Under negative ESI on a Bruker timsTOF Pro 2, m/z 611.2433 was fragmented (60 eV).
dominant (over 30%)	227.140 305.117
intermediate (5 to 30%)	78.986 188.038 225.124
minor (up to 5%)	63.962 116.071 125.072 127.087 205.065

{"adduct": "[2M-H]-", "precursor_ion": "C24H43N4O10S2-", "fragments": "305.117 C12H21N2O5S-; 227.140 C11H19N2O3-; 225.124 C11H17N2O3-; 188.038 C7H10NO3S-; 78.986 CH3O2S-", "formula": "C12H22N2O5S", "smiles": "CC(C)(CNC(=O)C1CCCCN1S(C)(=O)=O)C(=O)O"}
